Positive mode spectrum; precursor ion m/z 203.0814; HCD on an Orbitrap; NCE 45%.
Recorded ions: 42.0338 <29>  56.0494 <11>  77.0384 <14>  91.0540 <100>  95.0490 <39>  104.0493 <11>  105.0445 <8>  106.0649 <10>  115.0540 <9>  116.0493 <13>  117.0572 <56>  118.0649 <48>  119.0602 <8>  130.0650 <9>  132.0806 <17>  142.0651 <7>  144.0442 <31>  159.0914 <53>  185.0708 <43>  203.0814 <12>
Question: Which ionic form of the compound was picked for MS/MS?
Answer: [M+H]+
Question: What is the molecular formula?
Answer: C11H10N2O2
Question: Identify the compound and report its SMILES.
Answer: Cc1nn(-c2ccccc2)cc1C(=O)O
